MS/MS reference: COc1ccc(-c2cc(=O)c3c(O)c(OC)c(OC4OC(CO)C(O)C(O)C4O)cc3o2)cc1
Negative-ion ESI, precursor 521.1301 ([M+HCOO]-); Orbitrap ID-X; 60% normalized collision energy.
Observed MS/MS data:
  44.9976:7 <CHO2->
  215.0338:2 <C12H7O4->
  254.0213:3
  254.0574:7 <C15H10O4->
  269.0443:12 <C15H9O5->
  283.0237:34
  297.0395:100 <C16H9O6->
  298.0473:74 <C16H10O6->
  299.0551:3 <C16H11O6->
  313.0710:20 <C17H13O6->
